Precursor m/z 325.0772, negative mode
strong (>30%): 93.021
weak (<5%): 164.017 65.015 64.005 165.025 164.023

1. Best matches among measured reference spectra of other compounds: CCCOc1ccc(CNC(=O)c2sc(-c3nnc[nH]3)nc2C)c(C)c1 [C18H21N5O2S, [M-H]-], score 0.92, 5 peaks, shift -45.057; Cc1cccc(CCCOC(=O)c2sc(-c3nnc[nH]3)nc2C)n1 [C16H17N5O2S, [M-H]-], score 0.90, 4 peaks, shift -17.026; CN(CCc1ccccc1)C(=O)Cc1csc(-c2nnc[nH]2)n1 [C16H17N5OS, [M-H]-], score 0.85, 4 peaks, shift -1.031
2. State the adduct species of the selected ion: [M-H]-
3. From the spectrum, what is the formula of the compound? C16H14N4O2S
4. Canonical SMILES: O=C(Cc1csc(-c2nnc[nH]2)n1)OCC=Cc1ccccc1
5. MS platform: Bruker timsTOF Pro 2
6. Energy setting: 60 eV
7. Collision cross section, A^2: 174.7
